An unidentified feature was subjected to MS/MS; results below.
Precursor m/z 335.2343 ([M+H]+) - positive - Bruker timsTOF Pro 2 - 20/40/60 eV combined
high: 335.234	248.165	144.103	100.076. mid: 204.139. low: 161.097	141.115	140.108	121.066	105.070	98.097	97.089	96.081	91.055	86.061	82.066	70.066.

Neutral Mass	334.2256
Neutral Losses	C4H9NO (morpholine) to 248.165
Diagnostic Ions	100.076 = methylene-morpholinium
Formula	C19H30N2O3
Smiles	Cc1ccc(OC2CCN(CC(O)CN3CCOCC3)CC2)cc1
